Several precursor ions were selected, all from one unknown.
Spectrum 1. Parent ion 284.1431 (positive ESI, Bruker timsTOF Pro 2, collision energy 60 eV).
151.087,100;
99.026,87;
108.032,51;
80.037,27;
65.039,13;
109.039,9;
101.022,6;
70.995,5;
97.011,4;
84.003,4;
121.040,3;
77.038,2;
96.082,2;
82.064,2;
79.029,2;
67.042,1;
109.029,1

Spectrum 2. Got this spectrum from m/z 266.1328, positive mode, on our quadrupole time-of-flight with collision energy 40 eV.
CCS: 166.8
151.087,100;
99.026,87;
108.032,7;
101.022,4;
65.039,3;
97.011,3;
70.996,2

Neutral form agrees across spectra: 283.1358 from 284.1431 as [M+H]+; 283.1361 from 266.1328 as [M+H-H2O]+.
{"formula": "C13H21N3O2S", "fragments": "from the [M+H]+ precursor, 151.087 C8H11N2O+, 108.032 C5H4N2O+, 99.026 C5H7S+, 80.037 C4H4N2+, 65.039 C5H5+", "name": "N-[(3-hydroxythiolan-3-yl)methyl]-3-(2-methylpropyl)-1H-pyrazole-5-carboxamide", "smiles": "c1(C(=O)NCC2(O)CCSC2)cc(CC(C)C)n[nH]1"}
